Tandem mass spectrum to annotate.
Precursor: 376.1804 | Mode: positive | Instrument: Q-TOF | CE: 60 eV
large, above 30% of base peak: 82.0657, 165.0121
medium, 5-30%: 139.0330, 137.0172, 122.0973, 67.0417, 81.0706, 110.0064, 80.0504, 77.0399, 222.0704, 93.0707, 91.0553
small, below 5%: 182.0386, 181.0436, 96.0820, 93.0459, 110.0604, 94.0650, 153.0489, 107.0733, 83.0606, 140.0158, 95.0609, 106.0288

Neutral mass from [M+H]+: 376.1804 - 1.0073 = 375.1731 Da.
Taking C18H25N5O2S from the 70 candidates at 10 ppm (+0.6 ppm error, RDBE 9).
Top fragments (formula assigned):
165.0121 C7H5N2OS+, loss of C11H21N3O
139.0330 C6H7N2S+, loss of C12H19N3O2
137.0172 C6H5N2S+, loss of C12H21N3O2
122.0973 C8H12N+, loss of C10H14N4O2S
82.0657 C5H8N+, loss of C13H18N4O2S
81.0706 C6H9+, loss of C12H17N5O2S
80.0504 C5H6N+, loss of C13H20N4O2S
77.0399 C6H5+, loss of C12H21N5O2S
67.0417 C4H5N+, loss of C14H21N4O2S
Putative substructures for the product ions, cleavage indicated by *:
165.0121 *C(=O)c1cn2cc(C)nc2s1
139.0330 *c1cn2cc(C)nc2s1
137.0172 *c1cn2cc(C)nc2s1
122.0973 *CN1C2CCC1CC(*)C2
It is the C18H25N5O2S compound drawn as Cc1cn2cc(C(=O)NC3CC4CCC(C3)N4CC(=O)N(C)C)sc2n1.
